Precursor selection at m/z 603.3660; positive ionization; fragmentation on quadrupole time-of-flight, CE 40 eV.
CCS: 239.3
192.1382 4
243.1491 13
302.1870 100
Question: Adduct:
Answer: [2M+H]+
Question: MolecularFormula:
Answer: C17H23N3O2
Question: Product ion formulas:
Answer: 302.1870 C17H24N3O2+, 243.1491 C15H19N2O+, 192.1382 C12H18NO+
Question: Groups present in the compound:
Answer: amide
Question: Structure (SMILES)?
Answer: CC(=O)NC12CC3CC(C1)CC(c1nc(C4CC4)no1)(C3)C2
